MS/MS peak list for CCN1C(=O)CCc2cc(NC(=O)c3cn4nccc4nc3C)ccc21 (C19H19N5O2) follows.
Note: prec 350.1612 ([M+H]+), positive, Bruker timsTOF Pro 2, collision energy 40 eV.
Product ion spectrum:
Big peaks, over 30%: [160.051 [C8H6N3O+]]
Mid-size peaks, 5 to 30%: [105.045 132.056 [C7H6N3+] 150.067 162.079 189.102 [C11H13N2O+] 191.118 [C11H15N2O+] 229.097 257.128 350.161 [C19H20N5O2+]]
Small peaks, up to 5%: [94.040 134.072 [C7H8N3+] 174.091 [C11H12NO+] 215.118 239.118 267.111]
